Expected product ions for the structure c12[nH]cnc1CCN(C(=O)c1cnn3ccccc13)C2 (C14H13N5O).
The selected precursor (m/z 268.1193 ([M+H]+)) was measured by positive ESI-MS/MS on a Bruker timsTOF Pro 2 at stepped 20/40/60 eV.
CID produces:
80.0497:5 90.0341:10 95.0607:4 107.0605:7 117.0450:12 145.0400:100 268.1196:7
Ion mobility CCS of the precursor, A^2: 166.8
